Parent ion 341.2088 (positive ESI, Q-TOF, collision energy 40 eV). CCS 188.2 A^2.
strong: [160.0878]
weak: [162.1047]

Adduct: [M+H]+
Neutral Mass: 340.2012
Formula: C18H24N6O
Smiles: Cc1nn(C)c2ncc(CNC3CCCOC3c3cnn(C)c3)cc12
